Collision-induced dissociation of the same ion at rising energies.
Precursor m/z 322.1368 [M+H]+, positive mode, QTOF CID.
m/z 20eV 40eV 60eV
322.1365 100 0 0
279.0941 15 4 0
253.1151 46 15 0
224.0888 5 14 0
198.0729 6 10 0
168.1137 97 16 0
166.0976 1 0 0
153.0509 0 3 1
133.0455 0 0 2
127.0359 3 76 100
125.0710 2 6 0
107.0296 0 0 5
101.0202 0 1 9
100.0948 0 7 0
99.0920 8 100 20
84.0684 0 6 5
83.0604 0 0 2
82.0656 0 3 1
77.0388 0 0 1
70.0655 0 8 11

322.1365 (C16H18F2N3O2+) rules the low-energy spectrum, and 127.0359 (C7H5F2+) rules the high-energy one.
1. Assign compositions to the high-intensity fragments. 279.0941 C14H13F2N2O2+; 253.1151 C13H15F2N2O+; 224.0888 C12H12F2NO+; 198.0729 C10H10F2NO+; 168.1137 C8H14N3O+; 127.0359 C7H5F2+; 99.0920 C5H11N2+; 70.0655 C4H8N+
2. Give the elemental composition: C16H17F2N3O2
3. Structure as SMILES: O=C(Cc1cccc(F)c1F)N1CCN(Cc2ccon2)CC1
